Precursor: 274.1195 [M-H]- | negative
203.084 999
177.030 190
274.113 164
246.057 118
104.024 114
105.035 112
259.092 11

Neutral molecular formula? C14H17N3O3. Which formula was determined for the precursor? C14H16N3O3-. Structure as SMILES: c1cccc(C(=O)Nc2nonc2CC)c1OCCC. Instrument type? Bruker timsTOF Pro 2. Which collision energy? stepped 20/40/60 eV. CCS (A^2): 163.3.
